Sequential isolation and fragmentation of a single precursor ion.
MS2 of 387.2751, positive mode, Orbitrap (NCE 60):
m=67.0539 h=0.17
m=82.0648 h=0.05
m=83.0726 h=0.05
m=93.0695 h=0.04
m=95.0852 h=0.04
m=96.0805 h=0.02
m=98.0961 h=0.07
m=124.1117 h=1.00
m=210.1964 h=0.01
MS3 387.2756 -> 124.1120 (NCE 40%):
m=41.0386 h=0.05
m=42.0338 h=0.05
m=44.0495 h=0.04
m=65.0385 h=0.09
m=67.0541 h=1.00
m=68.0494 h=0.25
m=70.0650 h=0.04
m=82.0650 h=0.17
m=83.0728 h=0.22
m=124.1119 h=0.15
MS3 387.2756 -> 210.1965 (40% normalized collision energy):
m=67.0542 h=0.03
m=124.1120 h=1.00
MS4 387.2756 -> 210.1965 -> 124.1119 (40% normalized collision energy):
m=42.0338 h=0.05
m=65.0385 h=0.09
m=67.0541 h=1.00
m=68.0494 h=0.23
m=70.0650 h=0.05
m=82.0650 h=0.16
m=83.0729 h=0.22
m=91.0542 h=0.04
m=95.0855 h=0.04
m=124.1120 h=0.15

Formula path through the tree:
C22H35N4O2+ -(C14H21N3O2)-> C8H14N+
C22H35N4O2+ -(C10H11NO2)-> C12H24N3+ -(C4H10N2)-> C8H14N+
ADDUCT: [M+H]+
FORMULA: C22H34N4O2
SMILES: C(=O)(NCCc1cccc(OC)c1)N1CCN(C2CC3CCC(C2)N3C)CC1
